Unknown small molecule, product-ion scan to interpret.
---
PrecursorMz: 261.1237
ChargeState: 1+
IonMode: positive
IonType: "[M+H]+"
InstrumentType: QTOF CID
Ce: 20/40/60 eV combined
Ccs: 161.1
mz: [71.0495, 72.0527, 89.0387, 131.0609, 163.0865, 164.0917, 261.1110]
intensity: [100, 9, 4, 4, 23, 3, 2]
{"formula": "C14H16N2O3", "groups": "methoxy, benzene ring", "smiles": "COCc1cccc(-c2noc(C3CCCO3)n2)c1"}
